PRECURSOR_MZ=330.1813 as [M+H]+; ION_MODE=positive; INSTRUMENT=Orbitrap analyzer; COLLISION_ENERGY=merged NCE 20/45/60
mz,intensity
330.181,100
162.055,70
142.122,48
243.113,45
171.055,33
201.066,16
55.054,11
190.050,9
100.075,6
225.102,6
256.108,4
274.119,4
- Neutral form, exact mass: 329.1739
- List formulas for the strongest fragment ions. 243.113 C14H15N2O2+, 201.066 C11H9N2O2+, 171.055 C10H7N2O+, 142.122 C8H16NO+, 55.054 C4H7+
- Calculated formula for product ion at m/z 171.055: C10H7N2O+
- Characteristic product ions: 100.075 = methylene-morpholinium
- Candidate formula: C18H23N3O3
- Total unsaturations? 9
- Present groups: amide, tertiary amine, benzene ring, pyridine, morpholine
- Any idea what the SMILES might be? N(CCCCN1CCOCC1)C(=O)c1cc(=O)c2ccccc2[nH]1
